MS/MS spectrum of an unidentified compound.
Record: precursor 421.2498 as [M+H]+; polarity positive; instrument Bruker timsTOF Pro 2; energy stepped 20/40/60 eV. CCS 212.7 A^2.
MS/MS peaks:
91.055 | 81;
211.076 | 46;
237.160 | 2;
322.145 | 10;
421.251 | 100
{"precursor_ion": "C26H33N2O3+", "fragments": "322.145 C20H20NO3+; 211.076 C14H11O2+; 91.055 C7H7+", "diagnostic_ions": "91.055 = benzyl/tropylium", "formula": "C26H32N2O3", "smiles": "O=C(c1ccc(OCc2ccccc2)cc1)N1CCC(C(=O)N2CCCCCC2)CC1"}
